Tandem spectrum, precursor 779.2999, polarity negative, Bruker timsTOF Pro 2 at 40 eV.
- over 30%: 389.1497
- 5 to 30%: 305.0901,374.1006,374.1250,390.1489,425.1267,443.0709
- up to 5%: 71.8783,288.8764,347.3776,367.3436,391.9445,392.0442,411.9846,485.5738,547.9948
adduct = [2M-H]-
formula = C19H18N8O2
smiles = Cc1nnnn1-c1cc(NC(=O)c2ccc(-n3cncn3)cc2C)ccc1OC
